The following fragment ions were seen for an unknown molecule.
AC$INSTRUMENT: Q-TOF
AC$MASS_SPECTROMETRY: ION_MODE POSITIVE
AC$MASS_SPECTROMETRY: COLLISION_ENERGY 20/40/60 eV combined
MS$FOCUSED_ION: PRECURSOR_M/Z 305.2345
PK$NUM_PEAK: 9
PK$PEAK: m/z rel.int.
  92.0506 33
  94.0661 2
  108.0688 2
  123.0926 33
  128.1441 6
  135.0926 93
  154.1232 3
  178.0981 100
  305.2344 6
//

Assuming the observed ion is [M+H]+, M is 305.2345 - 1.0073 = 304.2272 Da.
Exam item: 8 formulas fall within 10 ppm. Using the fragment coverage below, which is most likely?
C14H29FN4O2 -0.8 ppm, 15%
C15H33N2O2P -2.4 ppm, 3%
C17H28N4O +3.0 ppm, 100%
C10H25FN10 +8.1 ppm, 54%
C14H32N4OS -8.1 ppm, 3%
Fragment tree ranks C17H28N4O first (+3.0 ppm, RDBE 6).
Reading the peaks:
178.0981 C9H12N3O+, loss of C8H17N
135.0926 C8H11N2+, loss of C9H18N2O
128.1441 C8H18N+, loss of C9H11N3O
123.0926 C7H11N2+, loss of C10H18N2O
92.0506 C6H6N+, loss of C11H23N3O
Thus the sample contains 3-(cyclobutylmethyl)-1-{[2-(dimethylamino)pyridin-3-yl]methyl}-3-(propan-2-yl)urea (C17H28N4O), drawn as CC(C)N(CC1CCC1)C(=O)NCc1cccnc1N(C)C.
